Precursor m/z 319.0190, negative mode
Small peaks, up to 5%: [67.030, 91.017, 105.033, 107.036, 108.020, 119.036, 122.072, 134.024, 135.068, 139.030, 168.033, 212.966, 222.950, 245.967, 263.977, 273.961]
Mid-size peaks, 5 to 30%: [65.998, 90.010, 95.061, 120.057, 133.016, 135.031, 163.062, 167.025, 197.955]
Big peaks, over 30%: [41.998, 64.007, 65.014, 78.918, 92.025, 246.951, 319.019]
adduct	[M-H]-
formula	C13H13BrN4O
fragments	197.955 C7H5BrNO-; 163.062 C7H7N4O-; 133.016 C5HN4O-; 92.025 C4H2N3-; 78.918 Br-; 65.014 C3HN2-; 64.007 C3N2-; 41.998 CNO-
diagnostic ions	78.918 = bromide, 41.998 = cyanate
rdbe	9
smiles	c1cc(C(=O)NN=Cc2cnn(CC)c2)ccc1Br
instrument	Orbitrap ID-X, MSn scans merged into one pseudo-MS2
collision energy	NCE 20/30/40/60 merged
